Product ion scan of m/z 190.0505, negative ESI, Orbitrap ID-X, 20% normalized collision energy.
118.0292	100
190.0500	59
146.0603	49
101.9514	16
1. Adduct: [M-H]-
2. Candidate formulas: C8H11F2NS (-1.3 ppm), C5H10ClN5O (+2.0 ppm), C10H9NO3 (-2.4 ppm), C5H9F4NO2 (+4.4 ppm)
3. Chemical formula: C10H9NO3
4. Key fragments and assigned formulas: 146.0603 C9H8NO-; 118.0292 C7H4NO-
5. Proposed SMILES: C(Cc1nc2ccccc2o1)C(=O)O
